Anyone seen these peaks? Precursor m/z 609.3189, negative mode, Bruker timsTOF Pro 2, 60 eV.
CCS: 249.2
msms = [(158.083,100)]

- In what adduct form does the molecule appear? [2M-H]-
- What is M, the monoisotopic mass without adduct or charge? 305.1627
- So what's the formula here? C17H23NO4
- Molecular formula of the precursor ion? C34H45N2O8-
- Which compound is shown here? 2-[2-(2,5-dimethylphenyl)-N-(oxan-4-yl)acetamido]acetic acid
- Structure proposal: C1COCCC1N(CC(=O)O)C(=O)Cc1cc(C)ccc1C
